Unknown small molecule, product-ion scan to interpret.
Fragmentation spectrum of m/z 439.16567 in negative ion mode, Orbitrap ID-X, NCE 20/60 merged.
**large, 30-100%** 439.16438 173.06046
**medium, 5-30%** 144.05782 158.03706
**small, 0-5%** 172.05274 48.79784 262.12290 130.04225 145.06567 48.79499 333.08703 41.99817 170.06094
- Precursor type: [M-H]-
- Molecular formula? C27H24N2O4
- Structure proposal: C1(=Cc2c(C)cc(O)cc2C)C(=O)N(Cc2ccccc2)C(=O)N(Cc2ccccc2)C1=O
